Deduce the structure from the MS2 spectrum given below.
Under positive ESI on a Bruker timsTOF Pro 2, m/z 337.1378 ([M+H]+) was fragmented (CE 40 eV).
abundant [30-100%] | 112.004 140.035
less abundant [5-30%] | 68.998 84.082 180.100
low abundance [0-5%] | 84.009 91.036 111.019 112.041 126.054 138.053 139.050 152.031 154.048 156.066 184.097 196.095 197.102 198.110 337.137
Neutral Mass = 336.1297
Formula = C14H19F3N2O4
Rdbe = 5
Smiles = CCOc1cc(C(=O)N2CC(C)(C)OC(C)(C(F)(F)F)C2)on1
